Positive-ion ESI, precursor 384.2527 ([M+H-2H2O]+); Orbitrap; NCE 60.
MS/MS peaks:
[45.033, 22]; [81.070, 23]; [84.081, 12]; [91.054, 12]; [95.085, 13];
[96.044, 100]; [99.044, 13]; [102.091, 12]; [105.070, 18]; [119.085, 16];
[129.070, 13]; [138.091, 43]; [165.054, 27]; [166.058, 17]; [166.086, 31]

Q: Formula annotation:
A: C24H37NO5
Q: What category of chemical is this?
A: Cytochalasans / Aspochalasins
Q: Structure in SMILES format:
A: C12C(CC(C)C)NC(=O)C13C(=O)CC(O)C(O)C(O)CCC(C)=CC3C=C(C)C2C
Q: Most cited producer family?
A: Trichocomaceae
